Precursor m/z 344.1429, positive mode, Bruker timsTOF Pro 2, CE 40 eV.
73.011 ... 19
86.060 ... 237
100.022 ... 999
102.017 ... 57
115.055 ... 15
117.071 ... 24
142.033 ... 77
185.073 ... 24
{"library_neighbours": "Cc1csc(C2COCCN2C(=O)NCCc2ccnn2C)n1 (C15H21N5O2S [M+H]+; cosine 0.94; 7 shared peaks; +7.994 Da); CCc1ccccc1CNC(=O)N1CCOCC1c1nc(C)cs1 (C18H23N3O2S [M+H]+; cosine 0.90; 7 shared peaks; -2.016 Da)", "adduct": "[M+H]+", "formula": "C18H21N3O2S", "smiles": "Cc1csc(C2COCCN2C(=O)NCC2Cc3ccccc32)n1"}
